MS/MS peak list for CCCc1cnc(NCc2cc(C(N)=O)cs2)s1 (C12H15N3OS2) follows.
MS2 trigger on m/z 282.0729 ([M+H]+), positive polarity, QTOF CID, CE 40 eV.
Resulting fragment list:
>30%: [113.006 [C5H5OS+]; 140.017 [C6H6NOS+]]
5-30%: [85.011 [C4H5S+]; 97.011 [C5H5S+]; 112.022; 155.064]
<5%: [94.995 [C5H3S+]; 115.001; 122.990 [C6H3OS+]; 126.025; 142.013]
Ion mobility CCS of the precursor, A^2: 166.9
